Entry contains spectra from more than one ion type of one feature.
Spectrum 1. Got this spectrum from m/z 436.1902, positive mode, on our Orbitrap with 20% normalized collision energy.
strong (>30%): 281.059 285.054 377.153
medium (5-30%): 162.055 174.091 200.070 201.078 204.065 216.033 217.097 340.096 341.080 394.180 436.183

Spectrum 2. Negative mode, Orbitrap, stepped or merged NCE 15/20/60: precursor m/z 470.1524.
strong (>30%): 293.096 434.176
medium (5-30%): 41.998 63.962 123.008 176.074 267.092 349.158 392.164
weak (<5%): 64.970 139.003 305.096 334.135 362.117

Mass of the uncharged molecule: 435.1829 from 436.1902 as [M+H]+; 435.1830 from 470.1524 as [M+Cl]-.
Formula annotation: C21H29N3O5S
Which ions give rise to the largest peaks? from the [M+H]+ precursor, 394.180 C19H28N3O4S+, 377.153 C19H25N2O4S+, 340.096 C14H18N3O5S+, 281.059 C12H13N2O4S+, 200.070 C12H10NO2+
Deduced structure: CCc1noc(NC(C)=O)c1-c1ccc(OC)c(S(=O)(=O)NC2CCCCCC2)c1
Best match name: N-{4-[3-(CYCLOHEPTYLSULFAMOYL)-4-METHOXYPHENYL]-3-ETHYL-1,2-OXAZOL-5-YL}ACETAMIDE
